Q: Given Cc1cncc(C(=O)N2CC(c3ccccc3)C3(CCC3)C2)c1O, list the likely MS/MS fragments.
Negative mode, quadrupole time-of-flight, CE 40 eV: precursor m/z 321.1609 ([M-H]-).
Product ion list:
107.0377 9 C6H5NO-
108.0459 25 C6H6NO-
135.0318 3 C7H5NO2-
164.0592 2 C8H8N2O2-
275.1203 23 C18H15N2O-
293.1305 100 C18H17N2O2-
321.1620 20 C20H21N2O2-
